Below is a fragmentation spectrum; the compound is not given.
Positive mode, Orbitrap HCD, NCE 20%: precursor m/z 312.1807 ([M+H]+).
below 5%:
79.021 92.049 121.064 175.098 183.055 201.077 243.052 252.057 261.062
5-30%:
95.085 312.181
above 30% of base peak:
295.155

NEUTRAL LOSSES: H3N (ammonia) to 295.155
FORMULA: C17H21N5O
SMILES: NC1CC2CC(C(=O)Nc3cnn(Cc4cccnc4)c3)CC12
